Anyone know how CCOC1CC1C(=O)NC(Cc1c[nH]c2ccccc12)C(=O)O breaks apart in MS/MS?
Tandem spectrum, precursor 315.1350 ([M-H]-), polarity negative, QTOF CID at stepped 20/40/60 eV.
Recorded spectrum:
+++ (over 30%): 186.077, 315.135. ++ (5 to 30%): 96.045, 116.051, 271.145. + (up to 5%): 114.056, 122.024, 128.072, 142.066, 142.088, 225.103.
